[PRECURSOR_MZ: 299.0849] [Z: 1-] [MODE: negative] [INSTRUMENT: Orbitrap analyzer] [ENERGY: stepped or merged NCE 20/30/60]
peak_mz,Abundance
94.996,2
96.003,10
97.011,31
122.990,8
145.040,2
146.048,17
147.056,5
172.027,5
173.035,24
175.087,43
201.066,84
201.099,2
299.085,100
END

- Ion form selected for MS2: [M-H]-
- Chemical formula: C16H16N2O2S
- Can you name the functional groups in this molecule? amide, lactam, benzene ring, thiophene
- Top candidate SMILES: c1cc(NC(=O)Cc2cccs2)cc2c1N(CC)C(=O)C2
